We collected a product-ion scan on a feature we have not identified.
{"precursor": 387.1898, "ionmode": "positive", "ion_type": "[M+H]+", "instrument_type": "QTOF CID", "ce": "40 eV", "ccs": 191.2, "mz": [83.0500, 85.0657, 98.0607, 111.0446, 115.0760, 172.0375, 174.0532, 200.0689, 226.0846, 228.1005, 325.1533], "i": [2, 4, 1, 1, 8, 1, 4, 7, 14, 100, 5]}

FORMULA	C19H25F3N2O3
SMILES	COC1(C(=O)NC2CCN(c3cccc(C(F)(F)F)c3)CC2)CCOCC1
